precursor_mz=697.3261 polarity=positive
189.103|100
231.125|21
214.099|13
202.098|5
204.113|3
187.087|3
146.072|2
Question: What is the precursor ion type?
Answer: [2M+H]+
Question: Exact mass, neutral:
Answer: 348.1586
Question: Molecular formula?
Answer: C20H20N4O2
Question: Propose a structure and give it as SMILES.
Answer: O=C1CCCN1c1ccc(NCc2noc(Cc3ccccc3)n2)cc1
Question: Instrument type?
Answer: Bruker timsTOF Pro 2
Question: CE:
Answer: 60 eV
Question: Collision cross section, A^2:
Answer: 259.1
